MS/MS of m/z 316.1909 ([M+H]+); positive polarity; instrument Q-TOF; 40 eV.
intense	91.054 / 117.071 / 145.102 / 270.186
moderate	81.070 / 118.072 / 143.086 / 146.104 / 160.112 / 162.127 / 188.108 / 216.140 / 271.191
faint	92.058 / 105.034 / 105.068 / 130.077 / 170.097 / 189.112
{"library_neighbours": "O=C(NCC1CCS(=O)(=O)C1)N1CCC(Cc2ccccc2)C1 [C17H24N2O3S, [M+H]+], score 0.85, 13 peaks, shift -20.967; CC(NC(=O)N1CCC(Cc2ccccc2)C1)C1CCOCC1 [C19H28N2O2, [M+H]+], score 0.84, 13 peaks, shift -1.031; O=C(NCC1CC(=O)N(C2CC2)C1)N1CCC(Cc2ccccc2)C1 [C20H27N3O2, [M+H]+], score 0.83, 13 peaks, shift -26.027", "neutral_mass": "315.1834", "candidate_formulas": "C19H25NO3 (+0.6 ppm), C12H25N7OS (-1.6 ppm), C13H26N5O2P (+3.8 ppm), C17H22FN5 (-7.3 ppm), C17H24F3NO (+8.3 ppm); 18 CHNOPSFCl formulas within 10 ppm", "formula": "C19H25NO3", "precursor_ion": "C19H26NO3+", "diagnostic_ions": "91.054 = benzyl/tropylium", "groups": "carboxylic acid; amide; benzene ring; pyrrolidine", "smiles": "O=C(O)C1CCC(C(=O)N2CCC(Cc3ccccc3)C2)CC1"}
